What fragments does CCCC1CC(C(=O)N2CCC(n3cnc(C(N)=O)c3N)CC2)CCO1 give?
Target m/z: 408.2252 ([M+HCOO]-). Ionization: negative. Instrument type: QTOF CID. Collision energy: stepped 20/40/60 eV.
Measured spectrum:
m/z, intensité, attribution
125.0467, 100, C4H5N4O-
362.2188, 73, C18H28N5O3-
191.0935, 17, C9H11N4O-
170.1189, 15, C9H16NO2-
408.2264, 8, 
108.0193, 3, C4H2N3O-
124.0387, 2, C6H6NO2-
CCS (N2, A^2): 219.6
